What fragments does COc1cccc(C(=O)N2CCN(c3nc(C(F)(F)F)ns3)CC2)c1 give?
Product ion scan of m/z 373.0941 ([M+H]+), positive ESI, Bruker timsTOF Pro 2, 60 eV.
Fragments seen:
Mid-size peaks: 79.0544 [C6H7+]
Big peaks: 77.0387 [C6H5+]; 92.0258; 107.0493 [C7H7O+]; 135.0442 [C8H7O2+]
